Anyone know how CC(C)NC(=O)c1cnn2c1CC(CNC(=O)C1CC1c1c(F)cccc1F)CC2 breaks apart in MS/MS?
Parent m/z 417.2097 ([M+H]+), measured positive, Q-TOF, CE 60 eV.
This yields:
<moz>161.072 127.036 153.052 213.090 133.045 212.083 181.046 204.077 106.066 157.066 133.077 151.036 185.095 170.072 158.071 135.092 118.053 178.099 145.040 147.056</moz>
<rel>100 55 44 29 29 19 18 13 12 10 7 7 7 7 7 7 5 5 4 4</rel>
Collision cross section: 200.7
